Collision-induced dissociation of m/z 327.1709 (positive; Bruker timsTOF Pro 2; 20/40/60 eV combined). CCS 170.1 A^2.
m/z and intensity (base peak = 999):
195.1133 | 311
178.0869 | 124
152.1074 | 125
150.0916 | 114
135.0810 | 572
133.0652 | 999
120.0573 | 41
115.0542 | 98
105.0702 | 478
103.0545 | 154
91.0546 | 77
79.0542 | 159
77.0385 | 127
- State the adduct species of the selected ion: [M+H]+
- Which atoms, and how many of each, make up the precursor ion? C19H23N2O3+
- Which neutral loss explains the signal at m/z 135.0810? C10H12N2O2
- Characteristic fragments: 91.0546 = benzyl/tropylium; 77.0385 = phenyl
- Formula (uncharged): C19H22N2O3
- Moieties: alcohol, methoxy, urea, benzene ring
- Top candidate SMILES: COc1cccc(CCNC(=O)NC2c3ccccc3CC2O)c1
